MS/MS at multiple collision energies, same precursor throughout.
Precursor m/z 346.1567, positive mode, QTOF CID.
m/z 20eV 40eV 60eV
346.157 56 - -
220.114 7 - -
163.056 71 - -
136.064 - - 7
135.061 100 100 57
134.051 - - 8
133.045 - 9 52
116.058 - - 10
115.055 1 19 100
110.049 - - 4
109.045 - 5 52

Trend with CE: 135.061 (C9H8F+) dominant early, 115.055 (C9H7+) dominant late.
{"adduct": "[M+H]+", "fragments": "163.056 C10H8FO+; 135.061 C9H8F+; 133.045 C9H6F+; 115.055 C9H7+; 109.045 C7H6F+", "formula": "C18H20FN3O3", "smiles": "Cc1nnc(C2CN(C(=O)C3(c4ccccc4F)CC3)CC(C)O2)o1"}
